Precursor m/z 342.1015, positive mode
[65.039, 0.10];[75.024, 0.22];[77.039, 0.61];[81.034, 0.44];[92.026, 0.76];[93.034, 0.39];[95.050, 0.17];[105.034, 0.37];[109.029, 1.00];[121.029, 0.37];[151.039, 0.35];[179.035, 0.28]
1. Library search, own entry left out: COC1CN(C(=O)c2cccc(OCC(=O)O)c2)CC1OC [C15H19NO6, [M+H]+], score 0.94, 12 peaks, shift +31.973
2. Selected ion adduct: [M+H]+
3. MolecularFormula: C15H19NO6S
4. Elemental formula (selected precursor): C15H20NO6S+
5. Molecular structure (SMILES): CC1CN(C(=O)c2cccc(OCC(=O)O)c2)CCS(=O)(=O)C1
6. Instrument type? Bruker timsTOF Pro 2
7. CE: 60 eV
8. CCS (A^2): 171.4
